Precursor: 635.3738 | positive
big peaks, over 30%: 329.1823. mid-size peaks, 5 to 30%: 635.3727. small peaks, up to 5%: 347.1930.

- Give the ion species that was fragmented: [2M+Na]+
- Empirical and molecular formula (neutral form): C15H25F3N2O
- Instrument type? Bruker timsTOF Pro 2
- Which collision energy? 20 eV
- Collision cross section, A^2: 256.6
